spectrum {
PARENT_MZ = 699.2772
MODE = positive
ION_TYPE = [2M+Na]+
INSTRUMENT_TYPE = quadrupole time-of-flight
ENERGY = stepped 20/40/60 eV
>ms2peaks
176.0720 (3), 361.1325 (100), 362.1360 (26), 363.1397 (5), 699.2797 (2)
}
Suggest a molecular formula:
C20H19FN2O2
Ion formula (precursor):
C40H38F2N4NaO4+
